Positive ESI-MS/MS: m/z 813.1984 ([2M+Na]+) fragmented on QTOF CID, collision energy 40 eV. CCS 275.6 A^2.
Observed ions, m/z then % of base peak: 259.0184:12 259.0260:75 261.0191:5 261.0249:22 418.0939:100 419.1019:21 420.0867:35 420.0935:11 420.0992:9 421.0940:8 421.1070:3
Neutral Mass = 395.1037
Formula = C21H18ClN3O3
Precursor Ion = C42H36Cl2N6NaO6+
